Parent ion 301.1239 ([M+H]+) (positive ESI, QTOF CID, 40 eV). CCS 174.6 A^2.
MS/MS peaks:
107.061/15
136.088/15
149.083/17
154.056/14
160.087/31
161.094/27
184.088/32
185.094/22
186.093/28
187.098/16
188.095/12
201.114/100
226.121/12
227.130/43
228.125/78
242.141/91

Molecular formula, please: C14H16N6S
Structure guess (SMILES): Cc1cc(C)n2nc(Sc3nc(C)nc(C)c3C)nc2n1
